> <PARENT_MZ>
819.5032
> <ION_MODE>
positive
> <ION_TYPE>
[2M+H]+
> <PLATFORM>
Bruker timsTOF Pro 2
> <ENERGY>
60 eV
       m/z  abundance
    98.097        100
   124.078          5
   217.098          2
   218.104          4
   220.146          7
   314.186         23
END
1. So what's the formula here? C23H31N5O2
2. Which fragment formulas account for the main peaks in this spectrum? 314.186 C18H24N3O2+; 220.146 C12H18N3O+; 98.097 C6H12N+
3. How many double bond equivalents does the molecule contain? 11
4. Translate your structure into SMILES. COc1ccc2[nH]cc(CCNC(=O)N3CCCCCC3c3c(C)n[nH]c3C)c2c1
